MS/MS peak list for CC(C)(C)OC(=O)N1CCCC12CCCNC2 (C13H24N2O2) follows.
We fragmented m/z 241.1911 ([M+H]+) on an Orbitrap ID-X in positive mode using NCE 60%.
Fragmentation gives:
(70.0648 6) = C4H8N+;
(95.0851 2) = C7H11+;
(96.0803 29) = C6H10N+;
(124.1116 100) = C8H14N+;
(141.1382 17) = C8H17N2+
